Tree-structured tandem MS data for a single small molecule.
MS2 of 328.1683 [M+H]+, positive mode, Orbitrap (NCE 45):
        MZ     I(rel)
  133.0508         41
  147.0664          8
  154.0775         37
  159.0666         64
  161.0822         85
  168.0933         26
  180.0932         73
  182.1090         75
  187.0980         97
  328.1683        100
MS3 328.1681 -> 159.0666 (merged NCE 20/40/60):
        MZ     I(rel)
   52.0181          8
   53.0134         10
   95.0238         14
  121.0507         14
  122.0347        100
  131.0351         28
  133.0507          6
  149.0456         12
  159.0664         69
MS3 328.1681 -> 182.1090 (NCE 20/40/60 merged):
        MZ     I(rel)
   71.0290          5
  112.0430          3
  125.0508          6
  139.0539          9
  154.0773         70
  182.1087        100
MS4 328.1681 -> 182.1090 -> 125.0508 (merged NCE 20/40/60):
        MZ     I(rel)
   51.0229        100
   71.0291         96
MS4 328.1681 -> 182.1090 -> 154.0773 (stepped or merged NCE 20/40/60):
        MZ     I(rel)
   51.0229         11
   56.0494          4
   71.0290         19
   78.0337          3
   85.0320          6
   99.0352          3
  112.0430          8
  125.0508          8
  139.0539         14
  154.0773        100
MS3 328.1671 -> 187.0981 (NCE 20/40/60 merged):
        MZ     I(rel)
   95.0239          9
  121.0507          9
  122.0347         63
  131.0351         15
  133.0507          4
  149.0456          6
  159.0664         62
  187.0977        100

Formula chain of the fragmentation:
C16H19FN7+ -(C8H12FN3)-> C8H7N4+
C16H19FN7+ -(C7H6N4)-> C9H13FN3+ -(C3H7N)-> C6H6FN2+
C16H19FN7+ -(C7H6N4)-> C9H13FN3+ -(C2H4)-> C7H9FN3+
C16H19FN7+ -(C6H8FN3)-> C10H11N4+
formula	C16H18FN7
smiles	N1(c2ncnc(CC)c2F)CCCN(c2nccc(C#N)n2)CC1
